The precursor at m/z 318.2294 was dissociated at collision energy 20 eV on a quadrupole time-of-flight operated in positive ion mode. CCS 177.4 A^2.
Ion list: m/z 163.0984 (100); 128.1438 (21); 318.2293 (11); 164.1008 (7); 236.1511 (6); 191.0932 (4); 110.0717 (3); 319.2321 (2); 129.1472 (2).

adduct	[M+H]+
neutral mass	317.2216
precursor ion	C17H28N5O+
fragments	236.1511 C11H18N5O+; 163.0984 C8H11N4+; 128.1438 C8H18N+
formula	C17H27N5O
rdbe	7
groups	amide; nitrile; pyrazole
smiles	CCN(C(=O)C(C)Nc1ccn(CCC#N)n1)C1CCCCC1
